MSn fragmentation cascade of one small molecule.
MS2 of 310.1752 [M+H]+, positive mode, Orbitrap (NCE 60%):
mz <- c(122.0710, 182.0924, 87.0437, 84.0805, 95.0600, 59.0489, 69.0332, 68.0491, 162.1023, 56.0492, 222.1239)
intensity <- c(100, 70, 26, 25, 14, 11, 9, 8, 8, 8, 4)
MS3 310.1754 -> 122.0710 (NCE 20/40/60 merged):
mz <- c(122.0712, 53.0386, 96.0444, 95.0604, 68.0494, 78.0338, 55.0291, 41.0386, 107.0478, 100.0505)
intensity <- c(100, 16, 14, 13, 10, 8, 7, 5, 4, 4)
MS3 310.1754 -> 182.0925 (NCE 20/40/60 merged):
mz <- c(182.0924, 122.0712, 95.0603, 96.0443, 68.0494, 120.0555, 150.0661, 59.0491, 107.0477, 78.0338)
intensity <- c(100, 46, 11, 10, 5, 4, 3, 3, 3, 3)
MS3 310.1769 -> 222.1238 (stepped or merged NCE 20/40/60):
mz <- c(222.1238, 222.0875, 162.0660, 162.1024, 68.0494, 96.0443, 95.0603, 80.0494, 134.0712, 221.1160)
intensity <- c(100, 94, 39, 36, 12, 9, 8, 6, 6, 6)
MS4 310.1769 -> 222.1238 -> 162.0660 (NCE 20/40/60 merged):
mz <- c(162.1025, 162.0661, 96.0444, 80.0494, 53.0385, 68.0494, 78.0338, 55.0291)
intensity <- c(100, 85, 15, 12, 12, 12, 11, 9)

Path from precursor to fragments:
C15H24N3O4+ -(C9H16O4)-> C6H8N3+
C15H24N3O4+ -(C7H12O2)-> C8H12N3O2+
C15H24N3O4+ -(C4H8O2)-> C11H16N3O2+ -(C3H8O)-> C8H8N3O+
Neutral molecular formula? C15H23N3O4. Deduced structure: COC(=O)C1CCn2c(nnc2C2(OC(C)C)CCOC2)C1.
